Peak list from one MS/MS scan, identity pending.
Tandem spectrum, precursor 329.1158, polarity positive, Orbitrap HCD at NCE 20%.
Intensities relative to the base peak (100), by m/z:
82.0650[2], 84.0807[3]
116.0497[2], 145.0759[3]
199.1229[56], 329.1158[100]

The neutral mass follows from [M+H]+ as 329.1158 - 1.0073 = 328.1085 Da.
At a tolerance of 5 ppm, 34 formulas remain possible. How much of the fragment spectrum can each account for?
C15H13FN6O2 +0.4 ppm, 100%
C16H17N4O2P -1.2 ppm, 100%
C17H17ClN4O -1.7 ppm, 100%
C14H20N2O5S -2.3 ppm, 100%
Tie-break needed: C17H17ClN4O = C15H13FN6O2 on fragment coverage. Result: C17H17ClN4O (-1.7 ppm, RDBE 11).
Top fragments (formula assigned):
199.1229 C13H15N2+, loss of C4H3ClN2O
145.0759 C9H9N2+, loss of C8H9ClN2O
Everything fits N#Cc1cccc(CN2CCC(Oc3ncc(Cl)cn3)CC2)c1, a C17H17ClN4O molecule.
